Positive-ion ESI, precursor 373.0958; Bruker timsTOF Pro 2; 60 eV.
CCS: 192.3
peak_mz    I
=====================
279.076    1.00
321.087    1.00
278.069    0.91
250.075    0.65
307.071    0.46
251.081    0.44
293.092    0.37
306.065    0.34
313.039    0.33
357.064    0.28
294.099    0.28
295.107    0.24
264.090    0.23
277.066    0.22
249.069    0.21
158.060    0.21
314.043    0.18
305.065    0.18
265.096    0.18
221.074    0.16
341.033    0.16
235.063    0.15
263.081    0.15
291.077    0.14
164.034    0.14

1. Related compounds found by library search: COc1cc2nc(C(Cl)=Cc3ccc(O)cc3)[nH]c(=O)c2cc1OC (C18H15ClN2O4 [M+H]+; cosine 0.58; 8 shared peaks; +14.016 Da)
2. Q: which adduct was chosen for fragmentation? [M+H]+
3. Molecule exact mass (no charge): 372.0877
4. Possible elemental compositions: C10H10F6N8O (+0.9 ppm), C15H18F2N4OS2 (-1.3 ppm), C19H17ClN2O4 (+2.3 ppm), C11H21ClN4O6S (+4.0 ppm); 151 CHNOPSFCl formulas within 10 ppm
5. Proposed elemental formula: C19H17ClN2O4
6. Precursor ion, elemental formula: C19H18ClN2O4+
7. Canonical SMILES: COc1cccc(C=C(Cl)c2nc3cc(OC)c(OC)cc3c(=O)[nH]2)c1
